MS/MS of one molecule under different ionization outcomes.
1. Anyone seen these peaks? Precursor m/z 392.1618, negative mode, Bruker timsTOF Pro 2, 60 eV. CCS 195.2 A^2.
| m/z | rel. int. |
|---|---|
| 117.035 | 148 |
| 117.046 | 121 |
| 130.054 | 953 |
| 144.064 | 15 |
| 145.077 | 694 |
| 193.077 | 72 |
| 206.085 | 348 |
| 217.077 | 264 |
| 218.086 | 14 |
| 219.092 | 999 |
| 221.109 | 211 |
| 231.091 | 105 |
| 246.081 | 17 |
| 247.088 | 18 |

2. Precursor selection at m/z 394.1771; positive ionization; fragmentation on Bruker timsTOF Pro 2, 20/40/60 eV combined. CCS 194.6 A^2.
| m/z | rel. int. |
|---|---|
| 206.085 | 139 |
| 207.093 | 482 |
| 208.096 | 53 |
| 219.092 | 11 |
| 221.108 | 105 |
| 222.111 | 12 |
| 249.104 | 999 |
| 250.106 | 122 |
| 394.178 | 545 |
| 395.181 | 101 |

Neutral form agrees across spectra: 393.1691 from 392.1618 as [M-H]-; 393.1698 from 394.1771 as [M+H]+.
{"formula": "C22H23N3O4", "fragments": "from the [M+H]+ precursor, 249.104 C16H13N2O+; 221.108 C15H13N2+; 207.093 C14H11N2+; 206.085 C14H10N2+", "smiles": "C(=O)(O)CC1CN(C(=O)CCc2nc3ccccc3n2-c2ccccc2)CCO1"}
